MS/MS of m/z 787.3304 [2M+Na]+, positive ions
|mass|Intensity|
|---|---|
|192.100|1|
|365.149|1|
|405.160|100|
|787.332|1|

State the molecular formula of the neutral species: C19H24F2N2O4. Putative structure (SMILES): CC(C)(O)C1CN(C(=O)C2CCCN2C(=O)c2ccccc2OC(F)F)C1. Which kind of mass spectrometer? Bruker timsTOF Pro 2. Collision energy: stepped 20/40/60 eV. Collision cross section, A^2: 253.9.
